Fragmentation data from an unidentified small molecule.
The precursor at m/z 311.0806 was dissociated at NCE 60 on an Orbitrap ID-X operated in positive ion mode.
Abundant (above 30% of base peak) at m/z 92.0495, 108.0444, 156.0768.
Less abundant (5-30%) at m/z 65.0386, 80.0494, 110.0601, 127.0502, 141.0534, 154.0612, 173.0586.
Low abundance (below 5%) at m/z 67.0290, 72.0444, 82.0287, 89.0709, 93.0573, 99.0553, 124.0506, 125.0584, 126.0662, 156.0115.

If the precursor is [M+H]+, then M = 311.0806 - 1.0073 = 310.0733 Da.
34 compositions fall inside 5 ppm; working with C12H14N4O4S (-0.8 ppm; RDBE 8).
Fragments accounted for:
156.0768 C6H10N3O2+, loss of C6H5NO2S
156.0115 C6H6NO2S+, loss of C6H9N3O2
154.0612 C6H8N3O2+, loss of C6H7NO2S
141.0534 C5H7N3O2+, loss of C7H8NO2S
127.0502 C5H7N2O2+, loss of C7H8N2O2S
125.0584 C5H7N3O+, loss of C7H8NO3S
92.0495 C6H6N+, loss of C6H9N3O4S
Which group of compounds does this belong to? Benzenoids > Benzene and substituted derivatives > Benzenesulfonamides
Identified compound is sulfadimethoxine; C12H14N4O4S; COc1cc(NS(=O)(=O)c2ccc(N)cc2)nc(OC)n1
